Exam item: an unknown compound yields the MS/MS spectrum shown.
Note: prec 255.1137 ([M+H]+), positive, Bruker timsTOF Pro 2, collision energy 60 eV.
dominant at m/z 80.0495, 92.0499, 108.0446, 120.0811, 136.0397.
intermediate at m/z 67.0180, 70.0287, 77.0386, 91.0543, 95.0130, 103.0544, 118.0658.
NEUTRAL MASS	254.1055
PRECURSOR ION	C15H15N2O2+
FRAGMENTS	120.0811 C8H10N+; 92.0499 C6H6N+; 80.0495 C5H6N+
DIAGNOSTIC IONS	91.0543 = benzyl/tropylium, 77.0386 = phenyl
FORMULA	C15H14N2O2
RDBE	10
GROUPS	amide, benzene ring, pyridine
SMILES	Cc1cc(=O)c(C(=O)N2CCc3ccccc32)c[nH]1
